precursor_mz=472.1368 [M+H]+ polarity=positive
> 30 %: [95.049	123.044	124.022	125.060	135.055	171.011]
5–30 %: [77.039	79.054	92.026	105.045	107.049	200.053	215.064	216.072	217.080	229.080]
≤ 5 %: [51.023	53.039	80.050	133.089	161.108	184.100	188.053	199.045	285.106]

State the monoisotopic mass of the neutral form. 471.1286. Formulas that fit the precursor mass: C16H31ClN5O3PS2 (+0.2 ppm), C23H22F5NO2S (+0.8 ppm), C23H25N3O4S2 (+1.9 ppm), C16H25ClF6N3O2P (+3.8 ppm), C18H31FNO6PS2 (-4.1 ppm); 154 CHNOPSFCl formulas within 5 ppm. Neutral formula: C23H25N3O4S2. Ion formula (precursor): C23H26N3O4S2+. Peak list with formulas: 217.080 C12H13N2S+, 215.064 C12H11N2S+, 171.011 C7H7O3S+, 124.022 C6H6NS+, 95.049 C6H7O+, 92.026 C6H4O+, 79.054 C6H7+, 77.039 C6H5+. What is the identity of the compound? BI-6C9. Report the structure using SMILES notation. C(CCC(=O)Nc1ccc(Sc2ccc(N)cc2)cc1)NS(=O)(=O)c1ccc(OC)cc1. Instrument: Orbitrap ID-X. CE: NCE 60.
